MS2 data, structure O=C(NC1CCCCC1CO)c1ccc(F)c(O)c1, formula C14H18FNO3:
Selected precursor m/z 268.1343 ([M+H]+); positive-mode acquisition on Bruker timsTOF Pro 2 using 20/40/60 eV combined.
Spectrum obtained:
83.0302 17 C5H4F+
93.0344 3
95.0865 24 C7H11+
111.0249 26 C6H4FO+
112.1128 3 C7H14N+
113.0407 10 C6H6FO+
139.0205 100 C7H4FO2+
156.0466 54 C7H7FNO2+
250.1244 23 C14H17FNO2+
268.1349 43 C14H19FNO3+
